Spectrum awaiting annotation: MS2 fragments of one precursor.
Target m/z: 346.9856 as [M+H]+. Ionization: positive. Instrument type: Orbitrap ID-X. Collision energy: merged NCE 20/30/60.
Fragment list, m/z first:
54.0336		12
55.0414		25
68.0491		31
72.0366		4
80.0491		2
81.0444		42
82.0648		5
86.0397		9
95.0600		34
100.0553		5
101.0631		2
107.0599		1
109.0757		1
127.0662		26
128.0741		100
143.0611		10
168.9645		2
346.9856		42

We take [M+H]+, so the intact neutral weighs 346.9856 - 1.0073 = 345.9783 Da.
The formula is C12H12BrFN2O2S (-1.1 ppm, RDBE 7).
Product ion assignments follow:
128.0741 C6H9FN2+, loss of C6H4BrO2S
127.0662 C6H8FN2+, loss of C6H5BrO2S
95.0600 C5H7N2+, loss of C7H6BrFO2S
81.0444 C4H5N2+, loss of C8H8BrFO2S
Cleaved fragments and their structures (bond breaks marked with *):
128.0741 *Cc1cnn(CCF)c1
127.0662 *Cc1cnn(CCF)c1
Compound: c1ccc(S(=O)(=O)Cc2cnn(CCF)c2)c(Br)c1; Formula: C12H12BrFN2O2S
